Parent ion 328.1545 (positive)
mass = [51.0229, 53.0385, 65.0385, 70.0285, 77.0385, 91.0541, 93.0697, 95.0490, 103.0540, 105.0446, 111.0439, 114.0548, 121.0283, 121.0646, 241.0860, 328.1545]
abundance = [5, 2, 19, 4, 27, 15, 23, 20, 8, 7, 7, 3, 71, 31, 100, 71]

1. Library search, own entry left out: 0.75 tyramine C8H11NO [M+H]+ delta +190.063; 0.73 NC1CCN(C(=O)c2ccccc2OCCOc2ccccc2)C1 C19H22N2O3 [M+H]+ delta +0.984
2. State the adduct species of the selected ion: [M+H]+
3. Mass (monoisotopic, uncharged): 327.1471
4. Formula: C19H21NO4
5. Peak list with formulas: 241.0860 C15H13O3+; 121.0646 C8H9O+; 121.0283 C7H5O2+
6. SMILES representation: C(=O)(c1ccc(OCCOc2ccccc2)cc1)N1CCOCC1
7. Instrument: Orbitrap ID-X, MSn scans merged into one pseudo-MS2
8. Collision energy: NCE 20/30/40/60 merged
